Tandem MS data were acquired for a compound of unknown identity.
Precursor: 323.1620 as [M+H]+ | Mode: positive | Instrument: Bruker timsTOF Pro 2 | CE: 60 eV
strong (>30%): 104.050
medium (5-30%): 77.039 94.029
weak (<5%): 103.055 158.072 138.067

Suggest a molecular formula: C17H18N6O
What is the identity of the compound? 4-ethoxy-6-{3-phenyl-5H,6H,7H,8H-[1,2,4]triazolo[4,3-a]pyrazin-7-yl}pyrimidine
Tentative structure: CCOc1cc(N2CCn3c(nnc3-c3ccccc3)C2)ncn1
